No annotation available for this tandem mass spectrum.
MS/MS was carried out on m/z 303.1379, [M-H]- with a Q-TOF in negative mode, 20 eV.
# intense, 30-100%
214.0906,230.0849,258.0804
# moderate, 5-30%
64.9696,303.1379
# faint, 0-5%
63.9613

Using [M-H]-, the arithmetic 303.1379 + 1.0073 gives 304.1452 Da for M.
Note: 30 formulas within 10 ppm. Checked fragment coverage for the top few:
C14H17FN6O +1.3 ppm, 93%
C13H24N2O4S -1.6 ppm, 100%
C9H20N8O2S +7.2 ppm, 100%
Both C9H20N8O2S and C13H24N2O4S rationalize the MS/MS pattern to the same extent, and the correct formula is C13H24N2O4S (-1.6 ppm, RDBE 3).
Interpretation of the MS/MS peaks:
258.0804 C11H16NO4S-, loss of dimethylamine or ethylamine (C2H7N)
230.0849 C10H16NO3S-, loss of C3H7NO
214.0906 C10H16NO2S-, loss of C3H7NO2
64.9696 HO2S-, loss of C13H22N2O2
Fragments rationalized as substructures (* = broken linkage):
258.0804 *S(=O)(=O)NC(C(=O)O)C(C1CCC1)C1CCC1
214.0906 *C(NS(*)(=O)=O)C(C1CCC1)C1CCC1
Output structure CN(C)S(=O)(=O)NC(C(=O)O)C(C1CCC1)C1CCC1, formula C13H24N2O4S.
